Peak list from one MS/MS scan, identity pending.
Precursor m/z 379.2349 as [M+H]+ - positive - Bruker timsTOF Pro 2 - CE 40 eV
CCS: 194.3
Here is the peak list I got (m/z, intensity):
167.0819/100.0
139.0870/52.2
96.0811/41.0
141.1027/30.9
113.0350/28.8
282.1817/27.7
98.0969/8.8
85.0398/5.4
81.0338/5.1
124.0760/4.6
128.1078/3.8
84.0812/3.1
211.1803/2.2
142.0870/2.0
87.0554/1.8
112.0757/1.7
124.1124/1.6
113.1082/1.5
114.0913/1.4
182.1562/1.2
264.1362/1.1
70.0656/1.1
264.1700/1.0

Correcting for [M+H]+, the parent compound comes out at 379.2349 - 1.0073 = 378.2276 Da.
Tolerance 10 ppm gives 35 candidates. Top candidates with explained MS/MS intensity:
C19H30N4O4 +2.4 ppm, 98%
C13H31N8O3P +5.2 ppm, 99%
C12H27FN10O3 +6.5 ppm, 99%
C17H29F3N4O2 +8.9 ppm, 98%
C15H26N10O2 +9.5 ppm, 90%
Tie-break: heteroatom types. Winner C19H30N4O4 (+2.4 ppm, RDBE 7); runner-up C13H31N8O3P needs more element kinds.
Product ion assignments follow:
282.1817 C14H24N3O3+, loss of C5H7NO
167.0819 C8H11N2O2+, loss of C11H20N2O2
141.1027 C7H13N2O+, loss of C12H18N2O3
139.0870 C7H11N2O+, loss of C12H20N2O3
113.0350 C4H5N2O2+, loss of C15H26N2O2
98.0969 C6H12N+, loss of C13H19N3O4
96.0811 C6H10N+, loss of C13H21N3O4
Structure: CC1CN(CC2CCCN2CC(=O)NC(=O)NCc2ccco2)CC(C)O1 (C19H30N4O4).
